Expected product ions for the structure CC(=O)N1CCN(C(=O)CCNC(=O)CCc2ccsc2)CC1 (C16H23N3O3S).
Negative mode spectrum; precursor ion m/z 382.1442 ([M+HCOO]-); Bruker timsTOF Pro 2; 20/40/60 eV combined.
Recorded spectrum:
336.140 100 C16H22N3O3S-
154.033 78 C7H8NOS-
181.099 15 C9H13N2O2-
111.027 14 C6H7S-
139.088 13 C7H11N2O-
127.087 10 C6H11N2O-
294.129 5 C14H20N3O2S-
111.032 4
382.146 3
169.097 3 C8H13N2O2-
337.137 2
336.171 2
